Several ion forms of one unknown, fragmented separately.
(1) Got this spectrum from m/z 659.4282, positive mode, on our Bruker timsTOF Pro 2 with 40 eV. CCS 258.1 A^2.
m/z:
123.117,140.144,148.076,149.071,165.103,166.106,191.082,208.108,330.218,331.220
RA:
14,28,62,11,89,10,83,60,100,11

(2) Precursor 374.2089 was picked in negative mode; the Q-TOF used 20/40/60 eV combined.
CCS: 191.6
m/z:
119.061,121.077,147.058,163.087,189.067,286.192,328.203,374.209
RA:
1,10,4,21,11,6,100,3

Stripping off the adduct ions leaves 329.2105 from 659.4282 as [2M+H]+, 329.2107 from 374.2089 as [M+HCOO]-.
Formula	C19H27N3O2
Fragments	from the [M+HCOO]- precursor, 328.203 C19H26N3O2-, 286.192 C17H24N3O-, 189.067 C10H9N2O2-, 163.087 C9H11N2O-, 121.077 C7H9N2-
Smiles	CC(=O)Nc1cccc(CNC(=O)NC(C)C2CC3CCC2C3)c1
Name	N-[3-({[(1-{bicyclo[2.2.1]heptan-2-yl}ethyl)carbamoyl]amino}methyl)phenyl]acetamide
